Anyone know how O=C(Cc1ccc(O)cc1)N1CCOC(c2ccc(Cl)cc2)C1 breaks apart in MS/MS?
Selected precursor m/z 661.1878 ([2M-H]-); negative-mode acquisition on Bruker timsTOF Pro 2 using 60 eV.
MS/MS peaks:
105.0336/8%
107.0518/4%
133.0288/3%
141.0110/8%
302.0951/3%
330.0906/100%
CCS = 238.9
